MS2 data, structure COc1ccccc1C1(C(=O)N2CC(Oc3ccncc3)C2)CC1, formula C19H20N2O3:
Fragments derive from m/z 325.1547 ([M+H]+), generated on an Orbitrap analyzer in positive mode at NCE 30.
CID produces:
ProductMz           Relative intensity  annotation
===========================================================
91.054              99                  C7H7+
110.060             62                  C6H8NO+
119.085             41                  C9H11+
147.080             999                 C10H11O+
175.075             593                 C11H11O2+
230.118             71                  C14H16NO2+
